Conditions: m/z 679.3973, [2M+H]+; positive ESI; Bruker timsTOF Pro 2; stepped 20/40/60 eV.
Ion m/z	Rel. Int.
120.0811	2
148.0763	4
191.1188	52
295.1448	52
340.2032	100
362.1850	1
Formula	C20H25N3O2
Name	3-({[(2-ethylphenyl)carbamoyl]methyl}amino)-N,N,4-trimethylbenzamide
Smiles	CCc1ccccc1NC(=O)CNc1cc(C(=O)N(C)C)ccc1C
